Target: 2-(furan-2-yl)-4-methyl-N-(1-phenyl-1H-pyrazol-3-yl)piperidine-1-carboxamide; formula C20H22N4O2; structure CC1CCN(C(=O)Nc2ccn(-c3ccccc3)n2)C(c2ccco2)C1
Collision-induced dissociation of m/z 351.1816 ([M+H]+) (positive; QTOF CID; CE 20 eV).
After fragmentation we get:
Product m/z | 84.0809 | 149.0969 | 186.0669 | 203.0937 | 215.0938 | 269.1403 | 351.1823
INTENSITY | 49 | 89 | 48 | 95 | 54 | 55 | 100
